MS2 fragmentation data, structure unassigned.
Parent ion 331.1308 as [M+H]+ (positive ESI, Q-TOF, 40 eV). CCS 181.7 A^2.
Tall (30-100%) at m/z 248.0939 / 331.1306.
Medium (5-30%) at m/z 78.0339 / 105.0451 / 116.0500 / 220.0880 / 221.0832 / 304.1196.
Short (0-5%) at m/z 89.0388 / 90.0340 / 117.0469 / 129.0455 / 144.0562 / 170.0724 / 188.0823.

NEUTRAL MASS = 330.1229
PRECURSOR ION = C18H15N6O+
FRAGMENTS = 220.0880 C14H10N3+; 188.0823 C10H10N3O+; 170.0724 C10H8N3+; 129.0455 C8H5N2+; 78.0339 C5H4N+
FORMULA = C18H14N6O
RDBE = 15
GROUPS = benzene ring, pyridine, pyrimidine
NAME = 4-methyl-2-(pyridin-2-yl)-6-[4-(1H-1,2,4-triazol-1-yl)phenoxy]pyrimidine
SMILES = Cc1cc(Oc2ccc(-n3cncn3)cc2)nc(-c2ccccn2)n1
